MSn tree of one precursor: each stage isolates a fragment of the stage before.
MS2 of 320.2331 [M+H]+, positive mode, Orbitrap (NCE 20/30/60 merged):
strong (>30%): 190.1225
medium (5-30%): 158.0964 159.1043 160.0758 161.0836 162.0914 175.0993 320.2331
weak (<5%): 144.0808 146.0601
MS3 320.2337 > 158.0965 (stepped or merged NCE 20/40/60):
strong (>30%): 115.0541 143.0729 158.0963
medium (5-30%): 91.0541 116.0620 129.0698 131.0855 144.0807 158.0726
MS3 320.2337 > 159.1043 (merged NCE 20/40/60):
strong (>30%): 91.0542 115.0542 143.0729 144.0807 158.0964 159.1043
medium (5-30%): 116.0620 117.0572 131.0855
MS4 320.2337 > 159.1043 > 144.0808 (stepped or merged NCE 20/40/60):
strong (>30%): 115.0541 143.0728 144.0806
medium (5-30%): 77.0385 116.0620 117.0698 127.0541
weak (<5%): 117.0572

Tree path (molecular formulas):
C18H30N3O2+ -(C7H18N2O2)-> C11H12N+
C18H30N3O2+ -(C7H17N2O2)-> C11H13N+ -(CH3)-> C10H10N+
Give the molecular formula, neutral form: C18H29N3O2. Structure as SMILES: COc1c(N)ccc2c1CCCC(N1CCN(CCO)CC1)C2.
